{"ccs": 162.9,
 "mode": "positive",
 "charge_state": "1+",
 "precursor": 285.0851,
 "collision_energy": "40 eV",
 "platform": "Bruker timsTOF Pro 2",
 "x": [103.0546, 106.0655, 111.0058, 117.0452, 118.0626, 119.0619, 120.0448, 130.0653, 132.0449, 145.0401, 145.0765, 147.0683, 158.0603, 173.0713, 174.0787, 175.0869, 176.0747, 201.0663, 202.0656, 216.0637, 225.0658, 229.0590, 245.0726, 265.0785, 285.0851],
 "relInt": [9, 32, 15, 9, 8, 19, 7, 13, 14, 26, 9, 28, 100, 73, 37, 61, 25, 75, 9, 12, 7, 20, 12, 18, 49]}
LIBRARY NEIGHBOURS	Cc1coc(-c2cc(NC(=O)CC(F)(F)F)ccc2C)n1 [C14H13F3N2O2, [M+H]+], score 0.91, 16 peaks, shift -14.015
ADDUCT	[M+H]+
FORMULA	C13H11F3N2O2
PRECURSOR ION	C13H12F3N2O2+
FRAGMENTS	265.0785 C13H11F2N2O2+, 201.0663 C11H9N2O2+, 175.0869 C10H11N2O+, 174.0787 C10H10N2O+, 173.0713 C10H9N2O+, 158.0603 C10H8NO+, 111.0058 C3H2F3O+, 106.0655 C7H8N+
NEUTRAL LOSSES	FH (hydrogen fluoride) to 265.0785
RDBE	8
SMILES	C(F)(F)(F)CC(=O)Nc1cccc(-c2nc(C)co2)c1
